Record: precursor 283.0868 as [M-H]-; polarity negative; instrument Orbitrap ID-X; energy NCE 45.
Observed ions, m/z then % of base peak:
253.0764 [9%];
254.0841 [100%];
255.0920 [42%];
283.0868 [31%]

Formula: C19H12N2O
Groups: aldehyde, benzene ring, indole
Smiles: O=Cc1c2[nH]c3ccccc3c2cc2[nH]c3ccccc3c12
Name: FICZ
